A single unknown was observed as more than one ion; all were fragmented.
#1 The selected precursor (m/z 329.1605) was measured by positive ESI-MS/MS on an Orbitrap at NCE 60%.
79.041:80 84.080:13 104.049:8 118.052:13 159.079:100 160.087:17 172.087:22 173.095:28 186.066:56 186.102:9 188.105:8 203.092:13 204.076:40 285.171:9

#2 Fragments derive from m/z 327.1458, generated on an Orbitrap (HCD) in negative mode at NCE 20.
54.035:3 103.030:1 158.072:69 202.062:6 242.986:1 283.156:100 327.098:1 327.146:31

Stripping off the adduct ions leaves 328.1532 from 329.1605 as [M+H]+; 328.1531 from 327.1458 as [M-H]-.
{"formula": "C17H20N4O3", "fragments": "from the [M+H]+ precursor, 204.076 C10H10N3O2+, 186.066 C10H8N3O+, 173.095 C10H11N3+, 159.079 C9H9N3+, 79.041 C5H5N+", "smiles": "Cn1nc(-c2ccncc2)cc1C(=O)N1CCCCC1CC(=O)O"}
